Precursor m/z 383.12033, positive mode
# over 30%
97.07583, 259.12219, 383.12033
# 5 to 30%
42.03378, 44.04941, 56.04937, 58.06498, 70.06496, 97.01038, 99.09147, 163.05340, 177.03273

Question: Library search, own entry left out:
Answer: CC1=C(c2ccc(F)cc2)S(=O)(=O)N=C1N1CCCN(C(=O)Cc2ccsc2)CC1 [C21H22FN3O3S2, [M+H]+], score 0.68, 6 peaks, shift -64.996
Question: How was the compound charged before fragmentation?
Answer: [M+H]+
Question: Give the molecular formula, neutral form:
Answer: C16H22N4O3S2
Question: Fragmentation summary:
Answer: 259.12219 C10H19N4O2S+, 163.05340 C5H11N2O2S+, 99.09147 C5H11N2+, 97.07583 C5H9N2+, 97.01038 C5H5S+, 70.06496 C4H8N+, 56.04937 C3H6N+, 42.03378 C2H4N+
Question: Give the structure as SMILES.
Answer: Cc1nc(S(=O)(=O)N2CCCN(C(=O)Cc3cccs3)CC2)cn1C
Question: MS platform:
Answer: Orbitrap ID-X, MSn scans merged into one pseudo-MS2
Question: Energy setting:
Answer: stepped or merged NCE 20/30/40/60
